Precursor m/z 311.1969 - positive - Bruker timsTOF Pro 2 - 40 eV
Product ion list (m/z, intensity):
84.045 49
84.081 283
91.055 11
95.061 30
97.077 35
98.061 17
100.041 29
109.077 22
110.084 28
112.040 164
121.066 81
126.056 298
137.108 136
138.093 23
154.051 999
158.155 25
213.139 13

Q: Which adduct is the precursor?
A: [M+H]+
Q: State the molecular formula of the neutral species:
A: C16H26N2O4
Q: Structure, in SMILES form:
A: CC(C)COC1CCN(C(=O)CCN2C(=O)CCC2=O)CC1
